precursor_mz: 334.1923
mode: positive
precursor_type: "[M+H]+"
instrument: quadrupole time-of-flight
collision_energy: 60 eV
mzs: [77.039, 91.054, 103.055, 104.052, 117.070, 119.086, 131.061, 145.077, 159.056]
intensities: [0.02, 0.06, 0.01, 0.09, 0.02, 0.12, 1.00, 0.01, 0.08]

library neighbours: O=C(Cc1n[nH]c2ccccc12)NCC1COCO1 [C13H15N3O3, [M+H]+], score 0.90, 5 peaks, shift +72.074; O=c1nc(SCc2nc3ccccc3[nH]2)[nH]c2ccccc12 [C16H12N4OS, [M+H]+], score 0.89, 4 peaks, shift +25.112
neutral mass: 333.1841
candidate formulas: C8H22F3N9O2 (+0.5 ppm), C9H26F2N7O2P (-1.0 ppm), C21H23N3O (+2.7 ppm), C13H24F5N3O (+3.2 ppm), C14H20FN9 (+7.4 ppm); 26 CHNOPSFCl formulas within 10 ppm
formula: C21H23N3O
smiles: Cc1ccc(CN(C(=O)Cc2c[nH]c3ncccc23)C2CC2)cc1C
